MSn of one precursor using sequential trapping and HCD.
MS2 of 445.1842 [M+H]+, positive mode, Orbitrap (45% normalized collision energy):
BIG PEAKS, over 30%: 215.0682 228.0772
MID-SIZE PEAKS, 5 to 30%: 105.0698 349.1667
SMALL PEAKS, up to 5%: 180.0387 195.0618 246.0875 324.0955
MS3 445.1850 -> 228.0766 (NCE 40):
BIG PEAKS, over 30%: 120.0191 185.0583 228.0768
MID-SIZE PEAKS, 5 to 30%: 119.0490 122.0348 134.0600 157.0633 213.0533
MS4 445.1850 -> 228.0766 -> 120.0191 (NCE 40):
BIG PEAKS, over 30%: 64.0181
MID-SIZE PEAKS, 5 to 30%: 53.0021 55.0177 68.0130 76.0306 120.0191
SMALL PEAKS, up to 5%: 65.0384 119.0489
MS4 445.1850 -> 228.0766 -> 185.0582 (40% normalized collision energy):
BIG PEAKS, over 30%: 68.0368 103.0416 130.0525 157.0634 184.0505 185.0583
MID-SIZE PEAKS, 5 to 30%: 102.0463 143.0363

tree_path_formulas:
C23H24F3N4O2+ -(C11H14F3N)-> C12H10N3O2+ -(C7H8O)-> C5H2N3O+
Formula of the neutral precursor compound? C23H23F3N4O2
Deduced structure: COc1ccc(C2CC(C(F)(F)F)n3ncc(C(=O)NCCc4ccccc4)c3N2)cc1
